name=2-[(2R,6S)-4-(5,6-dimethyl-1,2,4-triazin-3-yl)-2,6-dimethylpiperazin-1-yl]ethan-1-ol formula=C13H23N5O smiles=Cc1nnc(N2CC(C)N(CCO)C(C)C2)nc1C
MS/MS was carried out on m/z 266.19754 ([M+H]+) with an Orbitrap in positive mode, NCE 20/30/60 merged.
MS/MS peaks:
Abundant (above 30% of base peak) | 165.11345 [C8H13N4+]; 205.14480 [C11H17N4+]; 266.19773 [C13H24N5O+]
Less abundant (5-30%) | 56.04926 [C3H6N+]; 84.08055 [C5H10N+]; 102.09124 [C5H12NO+]
Low abundance (below 5%) | 41.03847 [C3H5+]; 42.03372 [C2H4N+]; 58.06491 [C3H8N+]; 70.06484 [C4H8N+]; 79.05390 [C6H7+]; 83.06006; 110.07105 [C5H8N3+]; 125.08184 [C5H9N4+]; 134.07102 [C7H8N3+]; 148.08670 [C8H10N3+]; 149.08192 [C7H9N4+]; 208.15585 [C10H18N5+]
